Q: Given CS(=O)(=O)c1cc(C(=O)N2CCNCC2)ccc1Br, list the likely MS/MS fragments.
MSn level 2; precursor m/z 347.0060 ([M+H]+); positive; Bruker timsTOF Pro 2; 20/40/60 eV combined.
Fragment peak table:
- above 30% of base peak: 260.9221 [C8H6BrO3S+] / 347.0074 [C12H16BrN2O3S+]
- 5-30%: 303.9635 [C10H11BrNO3S+] / 184.9606 [C7H6BrO+]
- below 5%: 181.9353 [C7H3BrO+] / 103.0180 / 85.0765 [C4H9N2+] / 97.0108 / 186.9404 / 146.0586 / 329.9812 [C12H13BrNO3S+] / 224.9794 [C9H8BrNO+]
Ion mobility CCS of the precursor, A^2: 194.7
